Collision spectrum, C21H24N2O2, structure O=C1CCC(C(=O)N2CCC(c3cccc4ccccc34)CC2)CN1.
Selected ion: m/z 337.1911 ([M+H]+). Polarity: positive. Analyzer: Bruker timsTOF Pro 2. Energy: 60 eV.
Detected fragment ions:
major [> 30 %]: 167.085 [C13H11+] / 166.077 [C13H10+] / 165.070 [C13H9+] / 153.071 [C12H9+] / 141.070 [C11H9+] / 84.081 [C5H10N+]
moderate [5–30 %]: 212.143 [C15H18N+] / 179.087 [C14H11+] / 152.063 [C12H8+] / 98.060 [C5H8NO+] / 82.065 [C5H8N+] / 70.065 [C4H8N+]
